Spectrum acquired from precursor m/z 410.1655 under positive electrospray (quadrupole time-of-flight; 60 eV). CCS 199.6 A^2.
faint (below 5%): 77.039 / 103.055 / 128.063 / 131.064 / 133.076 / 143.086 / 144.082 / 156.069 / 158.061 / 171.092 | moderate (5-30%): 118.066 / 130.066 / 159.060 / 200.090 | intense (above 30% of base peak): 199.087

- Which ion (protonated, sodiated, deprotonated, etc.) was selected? [M+H]+
- Which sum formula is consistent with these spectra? C21H23N5O2S
- Predicted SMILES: O=C(Nc1nccs1)C1CCCN(C(=O)c2c(C)nn(-c3ccccc3)c2C)C1
- Name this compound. 1-(3,5-dimethyl-1-phenyl-1H-pyrazole-4-carbonyl)-N-(1,3-thiazol-2-yl)piperidine-3-carboxamide
